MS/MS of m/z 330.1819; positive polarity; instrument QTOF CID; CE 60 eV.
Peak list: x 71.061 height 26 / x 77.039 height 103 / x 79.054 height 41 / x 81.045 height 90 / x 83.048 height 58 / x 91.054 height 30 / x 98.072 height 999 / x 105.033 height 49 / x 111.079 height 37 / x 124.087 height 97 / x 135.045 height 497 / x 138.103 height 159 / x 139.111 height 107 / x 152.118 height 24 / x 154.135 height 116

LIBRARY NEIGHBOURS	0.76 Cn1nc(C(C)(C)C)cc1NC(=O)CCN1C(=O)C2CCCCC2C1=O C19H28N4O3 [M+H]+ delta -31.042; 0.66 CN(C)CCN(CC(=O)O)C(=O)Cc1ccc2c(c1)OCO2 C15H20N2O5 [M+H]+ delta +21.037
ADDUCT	[M+H]+
FORMULA	C18H23N3O3
PRECURSOR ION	C18H24N3O3+
DIAGNOSTIC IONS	135.045 = methylenedioxybenzyl or methoxybenzoyl; 91.054 = benzyl/tropylium; 77.039 = phenyl
RDBE	9
SMILES	c1c(C(C)(C)C)nn(C)c1NC(=O)CCc1ccc2c(c1)OCO2
NAME	3-(1,3-dioxaindan-5-yl)-N-(3-tert-butyl-1-methyl-1H-pyrazol-5-yl)propanamide
